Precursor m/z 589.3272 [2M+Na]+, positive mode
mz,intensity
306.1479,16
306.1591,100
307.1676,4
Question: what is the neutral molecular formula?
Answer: C17H21N3O
Question: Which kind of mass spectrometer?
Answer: Bruker timsTOF Pro 2
Question: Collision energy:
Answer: 20/40 eV combined
Question: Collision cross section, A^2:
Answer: 265.4
